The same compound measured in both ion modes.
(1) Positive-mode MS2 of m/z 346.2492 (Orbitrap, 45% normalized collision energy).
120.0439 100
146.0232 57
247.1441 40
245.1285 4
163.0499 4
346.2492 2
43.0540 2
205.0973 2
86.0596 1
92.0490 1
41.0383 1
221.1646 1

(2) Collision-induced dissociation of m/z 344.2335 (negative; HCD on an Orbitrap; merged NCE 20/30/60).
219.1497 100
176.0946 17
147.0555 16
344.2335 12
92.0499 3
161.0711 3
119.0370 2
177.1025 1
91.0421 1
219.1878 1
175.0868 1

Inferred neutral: 345.2419 from 346.2492 as [M+H]+, 345.2408 from 344.2335 as [M-H]-
Formula: C20H31N3O2
Fragments: from the [M-H]- precursor, 219.1497 C13H19N2O-, 176.0946 C10H12N2O-, 147.0555 C8H7N2O-, 92.0499 C6H6N-
Smiles: CCCN(CCC)C(=O)c1ccc(NC(=O)NC2CCCCC2)cc1
